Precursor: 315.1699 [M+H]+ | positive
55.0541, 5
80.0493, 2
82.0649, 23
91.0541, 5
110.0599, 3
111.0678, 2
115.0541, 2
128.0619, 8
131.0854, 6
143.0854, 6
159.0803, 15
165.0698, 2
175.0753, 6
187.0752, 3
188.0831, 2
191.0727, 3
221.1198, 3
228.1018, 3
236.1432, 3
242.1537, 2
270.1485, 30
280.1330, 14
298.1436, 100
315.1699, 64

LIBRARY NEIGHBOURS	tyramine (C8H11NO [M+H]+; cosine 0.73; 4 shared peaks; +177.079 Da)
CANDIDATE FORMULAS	C18H22N2O3 (-1.3 ppm), C9H24FN6O3P (-1.7 ppm), C11H19FN8O2 (+3.6 ppm); 18 CHNOPSFCl formulas within 5 ppm
FORMULA	C18H22N2O3
SMILES	O=C(N)C1CCN(Cc2cc(=O)oc3c(C)c(C)ccc23)CC1
INSTRUMENT	Orbitrap ID-X, MSn scans merged into one pseudo-MS2
COLLISION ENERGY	NCE 20/30/40/60 merged
